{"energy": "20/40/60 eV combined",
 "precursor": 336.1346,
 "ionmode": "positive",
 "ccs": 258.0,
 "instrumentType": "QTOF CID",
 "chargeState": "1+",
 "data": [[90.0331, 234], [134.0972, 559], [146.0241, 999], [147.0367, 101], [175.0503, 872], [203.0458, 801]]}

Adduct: [M+H]+
Formula: C19H17N3O3
Rdbe: 13
Smiles: Cc1cccc2c1CCN2C(=O)Cn1c(=O)[nH]c2ccccc2c1=O
Name: 3-[2-(4-methyl-2,3-dihydro-1H-indol-1-yl)-2-oxoethyl]-1,2,3,4-tetrahydroquinazoline-2,4-dione
